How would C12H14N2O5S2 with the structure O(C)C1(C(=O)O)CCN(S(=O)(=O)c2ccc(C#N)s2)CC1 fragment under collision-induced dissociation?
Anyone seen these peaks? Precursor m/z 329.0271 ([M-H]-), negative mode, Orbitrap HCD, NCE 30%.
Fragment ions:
107.991 100 <C5H2NS->
285.037 54 <C11H13N2O3S2->
64.970 45 <HO2S->
121.994 41
171.953 30 <C5H2NO2S2->
186.963 17 <C5H3N2O2S2->
329.027 16 <C12H13N2O5S2->
189.049 12
